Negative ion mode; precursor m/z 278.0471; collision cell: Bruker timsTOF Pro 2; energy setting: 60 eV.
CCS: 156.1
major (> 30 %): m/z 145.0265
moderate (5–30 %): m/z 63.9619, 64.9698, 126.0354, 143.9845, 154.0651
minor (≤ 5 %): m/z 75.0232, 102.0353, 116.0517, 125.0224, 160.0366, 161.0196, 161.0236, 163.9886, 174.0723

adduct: [M-H]-
formula: C11H12F3NO2S
smiles: O=S(=O)(NCC1CC1)c1ccc(C(F)(F)F)cc1
